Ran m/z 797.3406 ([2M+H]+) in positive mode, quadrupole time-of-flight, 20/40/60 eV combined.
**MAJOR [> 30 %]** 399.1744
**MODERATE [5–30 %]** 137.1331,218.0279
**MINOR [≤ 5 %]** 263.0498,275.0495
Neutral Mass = 398.1664
Formula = C22H26N2O3S
Rdbe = 11
Groups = amide; aniline nitrogen; sulfonamide; benzene ring; pyrrolidine
Smiles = CC1(C)CC2CC(C)(CN2C(=O)CN2c3cccc4cccc(c34)S2(=O)=O)C1
